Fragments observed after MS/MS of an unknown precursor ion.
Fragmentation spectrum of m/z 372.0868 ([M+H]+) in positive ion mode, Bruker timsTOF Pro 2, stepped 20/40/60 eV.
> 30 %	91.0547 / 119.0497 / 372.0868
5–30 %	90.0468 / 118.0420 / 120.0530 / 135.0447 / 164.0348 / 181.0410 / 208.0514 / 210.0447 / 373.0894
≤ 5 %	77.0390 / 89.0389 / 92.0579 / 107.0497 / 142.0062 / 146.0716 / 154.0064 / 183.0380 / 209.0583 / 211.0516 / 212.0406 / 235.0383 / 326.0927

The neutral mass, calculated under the [M+H]+ assumption, is 372.0868 - 1.0073 = 371.0795 Da.
Elemental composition C17H14ClN5O3 (+2.7 ppm, RDBE 13), picked from 137 formulas within 10 ppm.
Product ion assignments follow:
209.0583 C9H10ClN4+, loss of C8H5NO3
164.0348 C8H6NO3+, loss of C9H9ClN4
119.0497 C8H7O+, loss of C9H8ClN5O2
91.0547 C7H7+, loss of C10H8ClN5O3
90.0468 C7H6+, loss of C10H9ClN5O3
Pretty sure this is N-[3-chloro-4-(5-methyl-1H-1,2,4-triazol-3-yl)phenyl]-2-methyl-5-nitrobenzamide, C17H14ClN5O3, SMILES O=C(Nc1ccc(-c2n[nH]c(C)n2)c(Cl)c1)c1cc([N+](=O)[O-])ccc1C.
